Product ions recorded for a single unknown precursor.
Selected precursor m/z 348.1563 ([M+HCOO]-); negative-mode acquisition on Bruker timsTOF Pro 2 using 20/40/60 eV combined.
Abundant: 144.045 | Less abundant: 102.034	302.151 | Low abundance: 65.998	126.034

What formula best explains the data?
C16H21N3O3
What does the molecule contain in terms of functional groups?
alcohol; urea; benzene ring
Resolved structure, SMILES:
CC(C)C(CO)NC(=O)NCc1cc(-c2ccccc2)on1
